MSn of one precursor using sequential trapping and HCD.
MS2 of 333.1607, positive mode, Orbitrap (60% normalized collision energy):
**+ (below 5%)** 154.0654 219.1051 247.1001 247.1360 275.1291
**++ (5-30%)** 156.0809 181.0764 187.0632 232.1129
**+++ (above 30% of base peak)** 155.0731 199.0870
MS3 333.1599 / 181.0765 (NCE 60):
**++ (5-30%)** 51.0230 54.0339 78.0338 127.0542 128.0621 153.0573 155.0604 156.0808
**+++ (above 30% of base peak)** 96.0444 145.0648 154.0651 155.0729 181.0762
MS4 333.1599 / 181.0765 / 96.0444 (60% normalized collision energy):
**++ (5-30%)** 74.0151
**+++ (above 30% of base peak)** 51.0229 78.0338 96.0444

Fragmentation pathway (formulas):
C21H21N2O2+, minus C9H12O2 gives C12H9N2+
Adduct: [M+H]+
Formula: C21H20N2O2
Smiles: COc1cccc(C(C)NC(=O)c2ccc(-c3ccncc3)cc2)c1
Name: ROCK inhibitor-2
